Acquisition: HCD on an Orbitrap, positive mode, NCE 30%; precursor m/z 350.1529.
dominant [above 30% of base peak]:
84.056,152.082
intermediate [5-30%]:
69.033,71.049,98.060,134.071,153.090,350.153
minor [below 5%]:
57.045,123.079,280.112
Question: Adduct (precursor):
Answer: [M+H]+
Question: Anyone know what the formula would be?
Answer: C17H23N3O3S
Question: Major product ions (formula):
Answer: 153.090 C7H11N3O+; 152.082 C7H10N3O+; 84.056 C3H6N3+
Question: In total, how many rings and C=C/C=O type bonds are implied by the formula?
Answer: 8
Question: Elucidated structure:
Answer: c1(C)c(C)cc(C)c(C)c1S(=O)(=O)Nc1cnn(C2CCOC2)c1
